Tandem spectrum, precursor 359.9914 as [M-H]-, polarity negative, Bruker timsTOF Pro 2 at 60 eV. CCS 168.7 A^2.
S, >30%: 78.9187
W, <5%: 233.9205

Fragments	78.9187 Br-
Formula	C13H16BrNO4S
Groups	carboxylic acid; sulfonamide; benzene ring; pyrrolidine; aryl bromide
Name	3-[1-(2-bromobenzenesulfonyl)pyrrolidin-2-yl]propanoic acid
Smiles	O=C(O)CCC1CCCN1S(=O)(=O)c1ccccc1Br
